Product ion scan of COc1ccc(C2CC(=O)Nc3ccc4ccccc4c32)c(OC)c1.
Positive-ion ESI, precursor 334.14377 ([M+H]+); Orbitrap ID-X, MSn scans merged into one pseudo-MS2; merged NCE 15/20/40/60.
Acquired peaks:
ions = {141.06986: 9, 151.05419: 18, 167.07296: 12, 168.08071: 8, 169.06480: 18, 178.06513: 42, 196.07565: 100}
